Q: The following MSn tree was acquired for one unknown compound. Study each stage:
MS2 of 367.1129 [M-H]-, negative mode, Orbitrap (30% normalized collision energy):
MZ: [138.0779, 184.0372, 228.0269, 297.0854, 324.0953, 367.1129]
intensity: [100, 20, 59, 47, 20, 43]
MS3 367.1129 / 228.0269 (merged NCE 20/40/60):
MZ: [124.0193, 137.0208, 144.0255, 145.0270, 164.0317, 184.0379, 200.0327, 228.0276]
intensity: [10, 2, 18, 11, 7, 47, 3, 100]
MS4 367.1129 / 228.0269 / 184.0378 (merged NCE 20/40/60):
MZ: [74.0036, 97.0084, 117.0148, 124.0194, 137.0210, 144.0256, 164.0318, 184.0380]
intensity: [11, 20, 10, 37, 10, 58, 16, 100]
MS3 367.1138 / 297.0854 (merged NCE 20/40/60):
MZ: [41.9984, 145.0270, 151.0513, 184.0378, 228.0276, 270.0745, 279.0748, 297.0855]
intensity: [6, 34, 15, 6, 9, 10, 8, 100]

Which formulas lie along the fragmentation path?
C15H14F3N6O2-, minus CH2N4 gives C14H12F3N2O2-
1. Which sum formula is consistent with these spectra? C15H15F3N6O2
2. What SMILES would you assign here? O=C(NCC(=O)N1CCCC1c1nn[nH]n1)c1ccc(C(F)(F)F)cc1
